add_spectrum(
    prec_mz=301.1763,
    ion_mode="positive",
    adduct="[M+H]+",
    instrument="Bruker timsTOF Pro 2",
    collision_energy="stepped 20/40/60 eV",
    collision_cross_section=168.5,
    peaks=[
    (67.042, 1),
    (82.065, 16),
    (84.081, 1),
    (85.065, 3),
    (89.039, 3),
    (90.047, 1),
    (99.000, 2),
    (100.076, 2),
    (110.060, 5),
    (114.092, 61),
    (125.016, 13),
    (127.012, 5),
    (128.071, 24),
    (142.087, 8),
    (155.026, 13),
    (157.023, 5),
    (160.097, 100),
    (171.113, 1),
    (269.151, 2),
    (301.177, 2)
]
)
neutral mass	300.1685
precursor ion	C14H25N2O5+
fragments	160.097 C7H14NO3+; 128.071 C6H10NO2+; 114.092 C6H12NO+
formula	C14H24N2O5
smiles	C(=O)(O)C1(COC)CCCN1C(=O)CNC(=O)C(C)(C)C
